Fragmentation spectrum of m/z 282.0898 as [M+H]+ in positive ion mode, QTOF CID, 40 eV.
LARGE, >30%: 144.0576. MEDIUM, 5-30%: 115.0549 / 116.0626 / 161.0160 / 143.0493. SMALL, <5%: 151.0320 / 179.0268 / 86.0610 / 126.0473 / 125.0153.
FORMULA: C14H16ClNO3
SMILES: O=C(O)CCCNC(=O)C1CC1c1ccccc1Cl
